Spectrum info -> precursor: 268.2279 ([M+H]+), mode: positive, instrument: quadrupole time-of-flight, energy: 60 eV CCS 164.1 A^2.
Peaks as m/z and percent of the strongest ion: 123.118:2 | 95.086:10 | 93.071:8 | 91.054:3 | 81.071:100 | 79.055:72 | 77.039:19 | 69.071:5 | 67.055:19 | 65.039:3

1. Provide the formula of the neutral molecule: C16H29NO2
2. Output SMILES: C1(C(CO)CNC2C3CCCC3C2(C)C)CCOC1
